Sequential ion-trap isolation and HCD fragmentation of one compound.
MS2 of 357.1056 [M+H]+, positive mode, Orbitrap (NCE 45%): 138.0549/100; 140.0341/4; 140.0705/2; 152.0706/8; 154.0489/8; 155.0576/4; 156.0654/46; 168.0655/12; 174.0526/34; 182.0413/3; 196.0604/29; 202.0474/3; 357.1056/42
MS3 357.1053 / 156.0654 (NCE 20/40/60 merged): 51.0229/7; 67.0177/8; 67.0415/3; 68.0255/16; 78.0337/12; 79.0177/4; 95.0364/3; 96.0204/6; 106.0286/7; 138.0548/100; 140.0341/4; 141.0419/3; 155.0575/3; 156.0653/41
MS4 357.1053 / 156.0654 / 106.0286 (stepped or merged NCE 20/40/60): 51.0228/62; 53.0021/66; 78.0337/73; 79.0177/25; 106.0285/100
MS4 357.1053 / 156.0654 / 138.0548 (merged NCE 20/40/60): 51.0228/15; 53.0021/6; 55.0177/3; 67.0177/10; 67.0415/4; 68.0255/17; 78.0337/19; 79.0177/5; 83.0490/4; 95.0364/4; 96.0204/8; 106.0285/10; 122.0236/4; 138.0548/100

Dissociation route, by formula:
C16H16F3N2O4+, minus C9H6F3NO gives C7H10NO3+, minus CH6O2 gives C6H4NO+
C16H16F3N2O4+, minus C9H6F3NO gives C7H10NO3+, minus H2O gives C7H8NO2+
Write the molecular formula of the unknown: C16H15F3N2O4. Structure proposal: COc1cn(CC(=O)Nc2cccc(C(F)(F)F)c2)c(CO)cc1=O.
